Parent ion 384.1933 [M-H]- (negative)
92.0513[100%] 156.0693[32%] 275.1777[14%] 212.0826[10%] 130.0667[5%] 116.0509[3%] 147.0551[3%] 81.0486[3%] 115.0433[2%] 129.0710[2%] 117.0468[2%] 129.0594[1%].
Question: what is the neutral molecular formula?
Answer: C21H27N3O4
Question: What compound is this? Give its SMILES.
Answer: COCCC1(CNC(=O)c2ccc(-n3ncc(C(=O)O)c3C)cc2)CCCC1
Question: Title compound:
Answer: 1-[4-({[1-(2-methoxyethyl)cyclopentyl]methyl}carbamoyl)phenyl]-5-methyl-1H-pyrazole-4-carboxylic acid
Question: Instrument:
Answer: Bruker timsTOF Pro 2
Question: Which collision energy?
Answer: 60 eV
Question: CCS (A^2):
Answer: 216.4
